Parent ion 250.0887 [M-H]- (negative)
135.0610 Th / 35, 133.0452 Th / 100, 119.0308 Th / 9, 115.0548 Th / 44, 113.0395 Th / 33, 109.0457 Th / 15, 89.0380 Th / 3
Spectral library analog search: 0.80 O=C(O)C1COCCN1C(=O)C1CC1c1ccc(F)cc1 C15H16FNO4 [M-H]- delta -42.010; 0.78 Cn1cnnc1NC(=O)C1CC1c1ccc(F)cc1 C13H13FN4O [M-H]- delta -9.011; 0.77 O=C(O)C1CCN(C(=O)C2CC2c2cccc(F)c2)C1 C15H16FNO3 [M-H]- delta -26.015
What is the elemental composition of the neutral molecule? C13H14FNO3
Annotate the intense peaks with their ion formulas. 135.0610 C9H8F-; 133.0452 C9H6F-; 115.0548 C9H7-
Neutral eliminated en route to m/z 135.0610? C4H5NO3
What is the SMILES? C1(c2cccc(F)c2)CN(C(C)=O)CC1C(=O)O
Which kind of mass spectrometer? Bruker timsTOF Pro 2
Energy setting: 60 eV
CCS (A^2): 158.4
